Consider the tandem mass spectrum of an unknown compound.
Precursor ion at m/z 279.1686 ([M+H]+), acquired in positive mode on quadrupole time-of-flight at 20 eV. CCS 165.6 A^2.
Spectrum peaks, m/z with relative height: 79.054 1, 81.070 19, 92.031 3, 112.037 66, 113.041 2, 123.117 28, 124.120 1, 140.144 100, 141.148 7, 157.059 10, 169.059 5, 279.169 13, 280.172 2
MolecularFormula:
C13H21F3N2O
Top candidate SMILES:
O=C(CNCC(F)(F)F)NC1CC1C1CCCCC1
